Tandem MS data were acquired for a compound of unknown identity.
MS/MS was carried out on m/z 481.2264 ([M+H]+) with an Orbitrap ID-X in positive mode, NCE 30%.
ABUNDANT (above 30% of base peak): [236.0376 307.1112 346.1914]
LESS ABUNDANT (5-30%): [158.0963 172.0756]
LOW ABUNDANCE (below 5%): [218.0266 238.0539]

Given [M+H]+, one obtains M = 481.2264 - 1.0073 = 480.2191 Da.
Mass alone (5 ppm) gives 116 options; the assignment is C26H32N4O3S, error -0.8 ppm, RDBE 13.
Peak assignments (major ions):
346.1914 C22H24N3O+, loss of C4H9NO2S
307.1112 C15H19N2O3S+, loss of C11H14N2
238.0539 C11H12NO3S+, loss of C15H21N3
236.0376 C11H10NO3S+, loss of C15H23N3
218.0266 C11H8NO2S+, loss of C15H25N3O
172.0756 C11H10NO+, loss of C15H23N3O2S
158.0963 C11H12N+, loss of C15H21N3O3S
Matched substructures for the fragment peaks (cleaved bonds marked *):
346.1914 *c1cc(C(=O)NCCc2c[nH]c3ccc(C)cc23)ccc1N1CCCC1
307.1112 *C(=O)c1ccc(N2CCCC2)c(S(=O)(=O)N2CCCC2)c1
172.0756 *C(=O)c1ccc(N2CCCC2)c(*)c1
158.0963 *CCc1c[nH]c2ccc(C)cc12
The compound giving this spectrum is N-[2-(5-METHYL-1H-INDOL-3-YL)ETHYL]-4-(PYRROLIDIN-1-YL)-3-(PYRROLIDINE-1-SULFONYL)BENZAMIDE, C26H32N4O3S, SMILES Cc1ccc2[nH]cc(CCNC(=O)c3ccc(N4CCCC4)c(S(=O)(=O)N4CCCC4)c3)c2c1.
